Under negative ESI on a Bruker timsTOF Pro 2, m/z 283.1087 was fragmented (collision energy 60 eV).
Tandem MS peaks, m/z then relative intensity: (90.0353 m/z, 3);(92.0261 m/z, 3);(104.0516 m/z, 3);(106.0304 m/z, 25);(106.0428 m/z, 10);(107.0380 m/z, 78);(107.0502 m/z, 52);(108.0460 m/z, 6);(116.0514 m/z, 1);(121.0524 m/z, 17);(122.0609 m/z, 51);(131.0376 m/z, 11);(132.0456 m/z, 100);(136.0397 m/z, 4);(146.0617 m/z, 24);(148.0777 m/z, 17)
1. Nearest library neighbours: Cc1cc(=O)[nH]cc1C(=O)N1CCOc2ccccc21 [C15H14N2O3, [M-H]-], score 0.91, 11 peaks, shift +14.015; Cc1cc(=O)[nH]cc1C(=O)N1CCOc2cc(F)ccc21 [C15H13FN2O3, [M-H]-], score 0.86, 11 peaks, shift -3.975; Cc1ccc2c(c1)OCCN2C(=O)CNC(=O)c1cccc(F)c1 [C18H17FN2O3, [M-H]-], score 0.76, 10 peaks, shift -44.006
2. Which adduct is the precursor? [M-H]-
3. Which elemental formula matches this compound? C16H16N2O3
4. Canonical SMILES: c1(C)cc(=O)[nH]cc1C(=O)N1CCOc2cc(C)ccc21
